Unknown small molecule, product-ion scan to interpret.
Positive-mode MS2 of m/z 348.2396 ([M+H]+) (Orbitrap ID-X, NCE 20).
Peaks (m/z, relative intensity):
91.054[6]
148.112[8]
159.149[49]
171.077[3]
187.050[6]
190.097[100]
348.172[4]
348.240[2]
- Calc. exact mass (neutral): 347.2321
- PRECURSOR_FORMULA: C18H30N5O2+
- What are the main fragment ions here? 190.097 C10H12N3O+, 159.149 C8H19N2O+
- What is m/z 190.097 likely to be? C10H12N3O+
- The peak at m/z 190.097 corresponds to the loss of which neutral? C8H18N2O
- State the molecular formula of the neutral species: C18H29N5O2
- Hydrogen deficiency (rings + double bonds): 7
- Predicted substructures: alcohol, tertiary amine, aniline nitrogen, urea, pyridine, piperazine, pyrrolidine
- Structure, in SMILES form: CC(C)(O)CN1CCN(C(=O)Nc2cccnc2N2CCCC2)CC1
